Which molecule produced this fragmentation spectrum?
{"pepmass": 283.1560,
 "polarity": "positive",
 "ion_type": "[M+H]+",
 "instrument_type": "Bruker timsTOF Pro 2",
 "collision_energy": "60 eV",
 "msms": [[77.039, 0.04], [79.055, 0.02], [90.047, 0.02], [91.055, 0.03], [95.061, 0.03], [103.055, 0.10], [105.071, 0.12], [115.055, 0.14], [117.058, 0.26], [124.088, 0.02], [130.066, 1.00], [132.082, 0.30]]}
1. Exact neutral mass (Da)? 282.1481
2. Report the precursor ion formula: C16H19N4O+
3. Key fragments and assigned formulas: 132.082 C9H10N+, 130.066 C9H8N+, 117.058 C8H7N+, 115.055 C9H7+, 105.071 C8H9+, 103.055 C8H7+, 95.061 C5H7N2+, 77.039 C6H5+
4. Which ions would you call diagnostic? 91.055 = benzyl/tropylium, 77.039 = phenyl
5. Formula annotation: C16H18N4O
6. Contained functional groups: amide; secondary amine; benzene ring; pyrazole
7. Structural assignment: O=C(C1Cc2ccccc2CN1)N1CCc2[nH]ncc2C1
